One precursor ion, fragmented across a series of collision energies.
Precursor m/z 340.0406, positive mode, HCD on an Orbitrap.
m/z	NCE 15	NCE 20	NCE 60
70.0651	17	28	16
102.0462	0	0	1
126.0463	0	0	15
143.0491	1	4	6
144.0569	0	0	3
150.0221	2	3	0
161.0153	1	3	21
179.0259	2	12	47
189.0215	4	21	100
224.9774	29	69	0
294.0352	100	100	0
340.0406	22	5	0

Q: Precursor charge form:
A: [M+H]+
Q: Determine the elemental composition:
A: C15H14ClNO4S
Q: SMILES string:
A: O=C(O)C1CCCN1S(=O)(=O)c1cccc2cccc(Cl)c12
